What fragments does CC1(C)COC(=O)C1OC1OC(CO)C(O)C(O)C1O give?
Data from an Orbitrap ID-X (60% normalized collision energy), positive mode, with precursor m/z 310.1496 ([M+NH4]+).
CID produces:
strong (>30%): 43.018 [C2H3O+] 57.070 [C4H9+] 67.054 [C5H7+] 69.033 [C4H5O+] 85.028 [C4H5O2+] 95.049 [C6H7O+] 113.059 [C6H9O2+]
medium (5-30%): 45.033 [C2H5O+] 53.038 [C4H5+] 57.033 [C3H5O+] 61.028 [C2H5O2+] 71.049 [C4H7O+] 81.033 [C5H5O+] 85.065 [C5H9O+] 97.028 [C5H5O2+] 131.070 [C6H11O3+]
